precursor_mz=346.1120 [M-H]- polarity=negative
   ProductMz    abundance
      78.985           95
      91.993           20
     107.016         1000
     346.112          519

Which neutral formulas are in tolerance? C18H21NO4S (+0.4 ppm), C10H21Cl2F2N7 (-3.1 ppm), C13H19ClFN5O3 (+9.3 ppm); 69 CHNOPSFCl formulas within 10 ppm
Top-ranked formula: C18H21NO4S
Precursor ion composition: C18H20NO4S-
Note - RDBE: 9
Does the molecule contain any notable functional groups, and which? amide; sulfone; benzene ring
Structural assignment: Cc1cc(C)cc(Oc2ccc(NC(=O)C(C)S(C)(=O)=O)cc2)c1
MS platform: Bruker timsTOF Pro 2
CE: 20 eV
CCS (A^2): 217.7
